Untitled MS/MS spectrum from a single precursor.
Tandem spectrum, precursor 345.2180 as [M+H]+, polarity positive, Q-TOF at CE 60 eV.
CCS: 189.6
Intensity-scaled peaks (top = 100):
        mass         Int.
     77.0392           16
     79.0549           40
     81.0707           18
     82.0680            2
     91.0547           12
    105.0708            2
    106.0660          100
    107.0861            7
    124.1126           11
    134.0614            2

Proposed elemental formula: C20H28N2O3
What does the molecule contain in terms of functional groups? amide, benzene ring
Structure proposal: CCOC1CC(NC(=O)Cc2ccc(NC(C)=O)cc2)C12CCCC2
Identify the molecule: 2-(4-acetamidophenyl)-N-{3-ethoxyspiro[3.4]octan-1-yl}acetamide
